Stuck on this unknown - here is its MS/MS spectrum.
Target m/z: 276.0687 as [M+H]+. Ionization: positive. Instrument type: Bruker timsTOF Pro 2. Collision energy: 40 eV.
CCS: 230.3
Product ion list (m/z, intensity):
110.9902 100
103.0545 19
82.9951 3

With [M+H]+ as the ion type, we get M = 276.0687 - 1.0073 = 275.0614.
Note: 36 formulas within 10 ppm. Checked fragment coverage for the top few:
C14H13NO3S -0.7 ppm, 100%
C11H11F2NO5 +3.3 ppm, 100%
C10H9N7OS +9.1 ppm, 100%
C12H10FN5S -9.7 ppm, 100%
Peak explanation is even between C14H13NO3S and C11H11F2NO5. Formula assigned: C14H13NO3S (-0.7 ppm, RDBE 9).
Identify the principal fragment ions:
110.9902 C5H3OS+, loss of C9H11NO2
103.0545 C8H7+, loss of C6H7NO3S
Fragment-to-structure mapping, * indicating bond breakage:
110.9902 *C(=O)c1cccs1
103.0545 *CC(*)c1ccccc1
What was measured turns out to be O=C(NCC(C(=O)O)c1ccccc1)c1cccs1, i.e. C14H13NO3S.
